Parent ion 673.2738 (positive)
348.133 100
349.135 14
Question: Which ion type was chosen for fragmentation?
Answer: [2M+Na]+
Question: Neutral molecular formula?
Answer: C18H19N3O3
Question: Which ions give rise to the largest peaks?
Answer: 348.133 C18H19N3NaO3+
Question: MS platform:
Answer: Bruker timsTOF Pro 2
Question: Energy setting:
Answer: 40 eV
Question: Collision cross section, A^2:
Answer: 266.9
